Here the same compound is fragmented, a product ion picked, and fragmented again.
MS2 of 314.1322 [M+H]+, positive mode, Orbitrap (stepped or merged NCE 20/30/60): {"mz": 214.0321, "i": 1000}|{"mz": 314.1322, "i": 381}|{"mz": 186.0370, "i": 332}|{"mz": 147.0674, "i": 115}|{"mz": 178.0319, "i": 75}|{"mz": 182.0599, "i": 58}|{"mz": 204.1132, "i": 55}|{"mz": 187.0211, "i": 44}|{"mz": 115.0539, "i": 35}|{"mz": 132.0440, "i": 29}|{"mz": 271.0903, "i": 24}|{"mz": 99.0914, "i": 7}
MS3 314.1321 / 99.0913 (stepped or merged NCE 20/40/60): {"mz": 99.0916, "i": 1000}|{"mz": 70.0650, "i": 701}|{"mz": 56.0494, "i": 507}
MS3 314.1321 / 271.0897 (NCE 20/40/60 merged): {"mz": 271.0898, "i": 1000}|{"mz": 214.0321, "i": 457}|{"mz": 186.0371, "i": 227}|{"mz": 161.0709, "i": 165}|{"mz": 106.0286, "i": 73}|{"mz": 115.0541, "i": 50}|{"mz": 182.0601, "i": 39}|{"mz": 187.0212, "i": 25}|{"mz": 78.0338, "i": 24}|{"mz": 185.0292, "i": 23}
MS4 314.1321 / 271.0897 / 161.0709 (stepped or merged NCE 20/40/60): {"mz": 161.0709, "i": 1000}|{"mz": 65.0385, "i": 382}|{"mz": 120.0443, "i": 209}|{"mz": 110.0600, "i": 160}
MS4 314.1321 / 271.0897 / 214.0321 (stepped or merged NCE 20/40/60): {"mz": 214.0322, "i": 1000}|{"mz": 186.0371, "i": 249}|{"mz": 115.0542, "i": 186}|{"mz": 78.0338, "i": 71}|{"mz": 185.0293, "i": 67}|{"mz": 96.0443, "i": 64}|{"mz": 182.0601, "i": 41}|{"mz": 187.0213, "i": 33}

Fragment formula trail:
C17H20N3OS+, minus C12H9NOS gives C5H11N2+
C17H20N3OS+, minus C2H5N gives C15H15N2OS+, minus C6H6S gives C9H9N2O+
C17H20N3OS+, minus C2H5N gives C15H15N2OS+, minus C3H7N gives C12H8NOS+
Formula: C17H19N3OS
Inferred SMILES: CN1CCN(C(=O)c2cccnc2Sc2ccccc2)CC1
